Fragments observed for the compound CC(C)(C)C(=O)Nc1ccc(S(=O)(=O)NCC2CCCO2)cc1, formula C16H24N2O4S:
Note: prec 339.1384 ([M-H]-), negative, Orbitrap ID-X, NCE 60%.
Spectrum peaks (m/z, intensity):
339.1372 147 C16H23N2O4S-
191.0942 132
181.9907 239 C7H4NO3S-
178.0864 111
176.1071 886 C11H14NO-
175.0993 999 C11H13NO-
150.0188 134
134.0240 108
122.0240 480
118.0291 59 C7H4NO-
92.0499 187 C6H6N-
